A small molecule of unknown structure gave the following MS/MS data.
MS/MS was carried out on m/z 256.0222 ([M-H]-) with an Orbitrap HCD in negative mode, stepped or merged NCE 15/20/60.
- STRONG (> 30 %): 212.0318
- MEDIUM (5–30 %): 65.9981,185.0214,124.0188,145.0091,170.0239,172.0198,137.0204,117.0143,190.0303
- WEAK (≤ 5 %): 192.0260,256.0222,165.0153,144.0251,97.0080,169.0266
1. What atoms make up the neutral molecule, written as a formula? C11H6F3NO3
2. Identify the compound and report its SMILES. O=C(O)c1cnoc1-c1ccccc1C(F)(F)F
